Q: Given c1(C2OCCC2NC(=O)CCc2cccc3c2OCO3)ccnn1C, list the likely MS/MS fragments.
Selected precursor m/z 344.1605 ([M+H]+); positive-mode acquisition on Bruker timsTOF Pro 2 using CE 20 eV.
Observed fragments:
Mass	rel. int.	Annotation
86.061	2	C4H8NO+
135.045	5	C8H7O2+
149.060	2	C9H9O2+
150.103	13	C8H12N3+
151.087	7	C8H11N2O+
168.114	94	C8H14N3O+
262.108	21	C14H16NO4+
326.150	6	C18H20N3O3+
344.161	100	C18H22N3O4+
